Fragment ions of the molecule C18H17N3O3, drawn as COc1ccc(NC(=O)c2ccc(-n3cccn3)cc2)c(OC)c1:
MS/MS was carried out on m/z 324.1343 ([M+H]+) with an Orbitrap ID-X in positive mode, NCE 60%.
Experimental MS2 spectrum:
171.0551; 1.00 (C10H7N2O+)
143.0600; 0.48 (C9H7N2+)
116.0491; 0.17
134.0597; 0.11 (C8H8NO+)
142.0523; 0.06 (C9H6N2+)
115.0539; 0.04
161.0707; 0.04
135.0549; 0.03
